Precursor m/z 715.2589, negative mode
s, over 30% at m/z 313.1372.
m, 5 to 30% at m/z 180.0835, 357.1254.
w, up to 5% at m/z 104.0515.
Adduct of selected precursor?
[2M-H]-
Which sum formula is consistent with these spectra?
C19H19FN2O4
Write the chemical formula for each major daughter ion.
357.1254 C19H18FN2O4-, 180.0835 C10H11FNO-
Structure, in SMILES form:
O=C(NC(C(=O)O)c1ccccc1)c1ccc(N2CCOCC2)c(F)c1
Instrument:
Bruker timsTOF Pro 2
Collision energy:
20/40/60 eV combined
Collision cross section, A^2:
269.3
